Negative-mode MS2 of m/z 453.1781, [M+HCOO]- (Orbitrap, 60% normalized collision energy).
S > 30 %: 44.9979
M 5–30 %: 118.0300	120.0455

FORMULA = C22H24N4O4
FRAGMENTS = 120.0455 C7H6NO-, 118.0300 C7H4NO-
GROUPS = amide, methoxy, benzene ring, pyrazole
SMILES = COc1nn(C)cc1C(=O)NCC(=O)NCc1ccc(OCc2ccccc2)cc1
